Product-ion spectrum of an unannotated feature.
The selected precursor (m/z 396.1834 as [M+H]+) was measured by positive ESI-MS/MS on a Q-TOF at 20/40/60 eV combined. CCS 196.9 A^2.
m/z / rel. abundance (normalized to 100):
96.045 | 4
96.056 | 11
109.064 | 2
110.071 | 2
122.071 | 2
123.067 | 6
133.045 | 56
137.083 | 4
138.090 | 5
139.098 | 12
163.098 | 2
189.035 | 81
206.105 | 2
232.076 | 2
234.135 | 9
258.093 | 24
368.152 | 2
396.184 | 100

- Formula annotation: C21H22FN5O2
- Compound: 2-[({1-[5-(4-fluorophenyl)furan-2-carbonyl]pyrrolidin-3-yl}(methyl)amino)methyl]pyrimidin-4-amine
- What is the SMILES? CN(Cc1nccc(N)n1)C1CCN(C(=O)c2ccc(-c3ccc(F)cc3)o2)C1
